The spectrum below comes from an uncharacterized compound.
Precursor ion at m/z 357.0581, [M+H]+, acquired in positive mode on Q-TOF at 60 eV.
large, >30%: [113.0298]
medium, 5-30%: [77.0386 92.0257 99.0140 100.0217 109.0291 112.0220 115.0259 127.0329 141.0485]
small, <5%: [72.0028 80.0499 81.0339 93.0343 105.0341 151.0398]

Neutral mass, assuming [M+H]+: 357.0581 - 1.0073 = 356.0508 Da.
The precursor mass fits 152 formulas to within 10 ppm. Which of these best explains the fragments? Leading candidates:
C11H17FN2O6S2 -1.1 ppm, 100%
C12H10F2N6O3S +1.4 ppm, 100%
C14H16N2O5S2 +2.1 ppm, 100%
Fragment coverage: C14H16N2O5S2 equals C11H17FN2O6S2. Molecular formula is C14H16N2O5S2 (+2.1 ppm, RDBE 8).
Sub-formulas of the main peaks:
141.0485 C6H9N2S+, loss of C8H8O5S
127.0329 C5H7N2S+, loss of C9H10O5S
113.0298 C5H7NS+, loss of C9H10NO5S
112.0220 C5H6NS+, loss of C9H11NO5S
100.0217 C4H6NS+, loss of C10H11NO5S
Substructures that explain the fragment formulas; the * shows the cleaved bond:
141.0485 *N(C)Cc1scnc1C
113.0298 *Cc1scnc1C
112.0220 *Cc1scnc1C
100.0217 *c1scnc1C
Spectrum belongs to 2-(4-{methyl[(4-methyl-1,3-thiazol-5-yl)methyl]sulfamoyl}phenoxy)acetic acid (C14H16N2O5S2); structure given as Cc1ncsc1CN(C)S(=O)(=O)c1ccc(OCC(=O)O)cc1.
